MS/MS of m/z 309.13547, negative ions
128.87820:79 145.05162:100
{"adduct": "[M-H]-", "neutral_mass": "310.1430", "formula": "C17H18N4O2", "fragments": "145.05162 C7H5N4-", "groups": "methoxy; benzene ring; pyridine; pyrimidine", "smiles": "c12cnccc1c(NCC(OC)c1ccccc1OC)ncn2", "instrument": "Orbitrap ID-X", "collision_energy": "60% (normalized)"}
